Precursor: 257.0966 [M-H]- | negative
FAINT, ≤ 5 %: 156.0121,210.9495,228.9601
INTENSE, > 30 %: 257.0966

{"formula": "C11H18N2O3S", "groups": "alcohol, secondary amine, sulfonamide, benzene ring", "smiles": "c1ccc(C(C)NCC(C)O)cc1S(N)(=O)=O", "instrument": "Orbitrap ID-X", "collision_energy": "NCE 20"}
